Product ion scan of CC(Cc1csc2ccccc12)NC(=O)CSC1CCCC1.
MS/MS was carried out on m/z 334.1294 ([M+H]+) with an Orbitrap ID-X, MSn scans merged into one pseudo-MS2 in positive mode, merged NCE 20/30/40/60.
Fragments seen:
m/z|интенсивность|отнесение
44.0495|0.199|C2H6N+
92.0164|0.215|C2H6NOS+
141.0699|0.169|
142.0777|0.218|
147.0262|0.694|C9H7S+
160.0342|0.156|C10H8S+
175.0577|1.000|C11H11S+
186.0948|0.187|C9H16NOS+
